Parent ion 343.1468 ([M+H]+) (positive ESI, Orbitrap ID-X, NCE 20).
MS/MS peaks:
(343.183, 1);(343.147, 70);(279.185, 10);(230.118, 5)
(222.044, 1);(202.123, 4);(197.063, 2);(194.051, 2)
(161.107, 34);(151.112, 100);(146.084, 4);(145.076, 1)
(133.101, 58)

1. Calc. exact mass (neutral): 342.1402
2. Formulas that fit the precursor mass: C19H22N2O2S (-2.0 ppm), C10H22N4O9 (+2.5 ppm), C12H22N8S2 (-4.0 ppm); 32 CHNOPSFCl formulas within 5 ppm
3. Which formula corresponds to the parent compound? C19H22N2O2S
4. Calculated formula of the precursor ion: C19H23N2O2S+
5. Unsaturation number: 10
6. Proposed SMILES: c12cc(C)c(C)cc1ncn2S(=O)(=O)c1c(C)c(C)cc(C)c1C
